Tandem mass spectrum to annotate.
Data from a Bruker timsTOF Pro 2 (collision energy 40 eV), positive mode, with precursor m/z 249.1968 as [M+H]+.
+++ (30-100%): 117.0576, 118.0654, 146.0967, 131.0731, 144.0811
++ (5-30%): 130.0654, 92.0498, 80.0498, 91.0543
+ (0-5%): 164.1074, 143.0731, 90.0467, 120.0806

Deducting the [M+H]+ adduct from the precursor gives 249.1968 - 1.0073 = 248.1895 Da.
The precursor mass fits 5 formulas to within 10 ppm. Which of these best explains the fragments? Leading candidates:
C15H24N2O +2.7 ppm, 82%
C13H29O2P -4.0 ppm, 0%
C8H21FN8 +8.9 ppm, 70%
Fragment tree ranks C15H24N2O first (+2.7 ppm, RDBE 5).
Explained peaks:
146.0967 C10H12N+, loss of C5H13NO
144.0811 C10H10N+, loss of C5H15NO
131.0731 C9H9N+, loss of C6H16NO
118.0654 C8H8N+, loss of C7H17NO
117.0576 C8H7N+, loss of C7H18NO
Fragment-to-structure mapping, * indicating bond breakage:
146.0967 *C(c1ccccn1)C1CCC1
144.0811 *C(c1ccccn1)C1CCC1
Hence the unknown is CC(C)C(O)CNC(c1ccccn1)C1CCC1, corresponding to C15H24N2O.
